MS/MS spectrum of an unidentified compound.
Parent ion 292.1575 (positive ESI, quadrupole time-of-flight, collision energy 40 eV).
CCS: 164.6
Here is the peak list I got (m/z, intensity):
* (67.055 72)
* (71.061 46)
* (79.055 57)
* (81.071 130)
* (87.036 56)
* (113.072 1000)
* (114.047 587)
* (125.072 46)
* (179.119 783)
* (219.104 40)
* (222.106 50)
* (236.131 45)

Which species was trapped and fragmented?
[M+H]+
Neutral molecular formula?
C14H18FN5O
Propose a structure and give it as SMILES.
CCc1nnc(CC2CCC(Nc3ncc(F)cn3)C2)o1
Name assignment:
N-[(1S,3R)-3-[(5-ethyl-1,3,4-oxadiazol-2-yl)methyl]cyclopentyl]-5-fluoropyrimidin-2-amine
